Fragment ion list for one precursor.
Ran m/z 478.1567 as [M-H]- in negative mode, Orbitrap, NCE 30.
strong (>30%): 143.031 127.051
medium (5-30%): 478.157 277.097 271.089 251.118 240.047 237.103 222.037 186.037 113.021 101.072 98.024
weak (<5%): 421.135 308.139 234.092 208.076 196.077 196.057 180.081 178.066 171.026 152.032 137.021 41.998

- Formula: C26H23F2N3O4
- Predicted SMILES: CC(NC(=O)C(O)c1cc(F)cc(F)c1)C(=O)NC1C(=O)N(C)c2ccccc2-c2ccccc21
